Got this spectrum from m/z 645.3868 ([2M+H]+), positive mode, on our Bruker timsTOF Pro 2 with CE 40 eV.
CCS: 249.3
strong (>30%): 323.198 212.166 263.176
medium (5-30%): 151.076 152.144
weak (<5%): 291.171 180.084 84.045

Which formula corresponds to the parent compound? C17H26N2O4
Report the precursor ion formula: C34H53N4O8+
Formula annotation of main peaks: 323.198 C17H27N2O4+, 263.176 C15H23N2O2+, 212.166 C12H22NO2+, 152.144 C10H18N+, 151.076 C9H11O2+
Predicted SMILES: C1(=O)CCC(C(=O)N2CC(C3CCCCC3)CC2C(=O)OC)N1
